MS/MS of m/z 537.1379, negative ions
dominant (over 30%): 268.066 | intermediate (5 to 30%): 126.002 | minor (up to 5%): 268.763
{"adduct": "[2M-H]-", "formula": "C12H15NO4S", "fragments": "268.066 C12H14NO4S-, 126.002 C5H4NOS-", "smiles": "O=C(NCC1(C(=O)O)CCOCC1)c1ccsc1", "name": "4-{[(thiophen-3-yl)formamido]methyl}oxane-4-carboxylic acid", "instrument": "Bruker timsTOF Pro 2", "collision_energy": "stepped 20/40/60 eV", "ccs": "214.5"}
